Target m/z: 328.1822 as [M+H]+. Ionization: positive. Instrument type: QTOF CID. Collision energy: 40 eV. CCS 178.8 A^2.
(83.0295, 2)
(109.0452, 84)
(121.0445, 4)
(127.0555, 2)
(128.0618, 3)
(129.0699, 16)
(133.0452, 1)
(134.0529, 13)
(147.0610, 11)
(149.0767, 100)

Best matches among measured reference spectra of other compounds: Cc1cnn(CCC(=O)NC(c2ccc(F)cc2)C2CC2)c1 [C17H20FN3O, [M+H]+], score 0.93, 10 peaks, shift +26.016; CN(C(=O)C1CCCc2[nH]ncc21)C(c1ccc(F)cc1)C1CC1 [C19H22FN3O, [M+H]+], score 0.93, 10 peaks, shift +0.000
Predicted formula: C19H22FN3O
What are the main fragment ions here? 149.0767 C10H10F+, 147.0610 C10H8F+, 134.0529 C9H7F+, 129.0699 C10H9+, 121.0445 C8H6F+, 109.0452 C7H6F+
Ring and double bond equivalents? 10
What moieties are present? amide; tertiary amine; benzene ring; pyridine; aryl fluoride
Any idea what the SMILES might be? CN(CC(=O)NCc1cccnc1)C(c1ccc(F)cc1)C1CC1
